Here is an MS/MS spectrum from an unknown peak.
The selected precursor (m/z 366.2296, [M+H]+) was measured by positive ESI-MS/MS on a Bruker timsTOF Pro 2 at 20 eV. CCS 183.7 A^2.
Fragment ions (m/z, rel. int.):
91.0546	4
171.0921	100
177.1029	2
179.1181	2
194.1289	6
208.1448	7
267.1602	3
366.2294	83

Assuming [M+H]+, subtracting the adduct gives 366.2296 - 1.0073 = 365.2223 Da for the neutral.
Got 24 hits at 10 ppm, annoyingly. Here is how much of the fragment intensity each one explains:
C18H28FN5O2 -1.0 ppm, 98%
C21H27N5O +2.1 ppm, 100%
C19H32N3O2P -2.4 ppm, 98%
Rather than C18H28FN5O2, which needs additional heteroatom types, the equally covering C21H27N5O is selected (+2.1 ppm, RDBE 11).
Product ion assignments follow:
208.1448 C11H18N3O+, loss of C10H10N2
194.1289 C10H16N3O+, loss of C11H12N2
171.0921 C11H11N2+, loss of C10H17N3O
91.0546 C7H7+, loss of C14H21N5O; benzyl/tropylium
Candidate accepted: CCn1ccnc1C1OCCCC1NCc1cnn(Cc2ccccc2)c1, C21H27N5O.
